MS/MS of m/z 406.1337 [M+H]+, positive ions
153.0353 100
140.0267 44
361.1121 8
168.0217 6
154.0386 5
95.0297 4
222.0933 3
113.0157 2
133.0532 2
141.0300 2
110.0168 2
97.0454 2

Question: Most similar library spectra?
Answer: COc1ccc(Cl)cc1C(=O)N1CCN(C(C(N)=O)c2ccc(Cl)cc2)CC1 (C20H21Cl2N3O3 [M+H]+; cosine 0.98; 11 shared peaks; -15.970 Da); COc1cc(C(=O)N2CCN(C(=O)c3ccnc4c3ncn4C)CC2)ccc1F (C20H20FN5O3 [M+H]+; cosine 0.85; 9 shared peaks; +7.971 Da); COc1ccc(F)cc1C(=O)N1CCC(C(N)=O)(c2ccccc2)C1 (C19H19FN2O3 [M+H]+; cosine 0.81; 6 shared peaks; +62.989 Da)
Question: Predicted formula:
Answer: C20H21ClFN3O3
Question: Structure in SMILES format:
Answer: COc1ccc(F)cc1C(=O)N1CCN(C(C(N)=O)c2ccc(Cl)cc2)CC1
Question: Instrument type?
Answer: Bruker timsTOF Pro 2
Question: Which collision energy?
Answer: 40 eV
Question: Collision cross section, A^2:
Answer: 196.3
